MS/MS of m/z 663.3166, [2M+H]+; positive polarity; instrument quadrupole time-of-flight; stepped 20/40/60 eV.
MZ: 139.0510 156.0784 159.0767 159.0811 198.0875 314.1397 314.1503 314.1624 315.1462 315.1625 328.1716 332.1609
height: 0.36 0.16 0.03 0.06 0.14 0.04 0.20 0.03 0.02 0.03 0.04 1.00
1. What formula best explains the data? C17H21N3O4
2. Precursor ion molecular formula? C34H43N6O8+
3. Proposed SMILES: c1c(C(=O)N2CC(O)CC2c2cccc(OC)c2)nn(C)c1OC
